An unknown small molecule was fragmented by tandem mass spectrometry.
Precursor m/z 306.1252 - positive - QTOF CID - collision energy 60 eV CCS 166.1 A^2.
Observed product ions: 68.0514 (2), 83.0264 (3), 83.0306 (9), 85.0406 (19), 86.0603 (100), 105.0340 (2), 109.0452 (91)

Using [M+H]+, the arithmetic 306.1252 - 1.0073 gives 305.1179 Da for M.
Formula: C15H16FN3O3, +1.2 ppm, RDBE 9 (one of 42 candidates at 10 ppm).
Reading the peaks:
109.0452 C7H6F+, loss of C8H11N3O3; fluorobenzyl
86.0603 C4H8NO+, loss of C11H9FN2O2
85.0406 C3H5N2O+, loss of C12H12FNO2
Observed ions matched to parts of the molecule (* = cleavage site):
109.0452 *Cc1ccc(F)cc1
86.0603 *C1COCCN1*
85.0406 *c1nnc(C)o1
Hence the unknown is Cc1nnc(C2COCCN2C(=O)Cc2ccc(F)cc2)o1, corresponding to C15H16FN3O3.
This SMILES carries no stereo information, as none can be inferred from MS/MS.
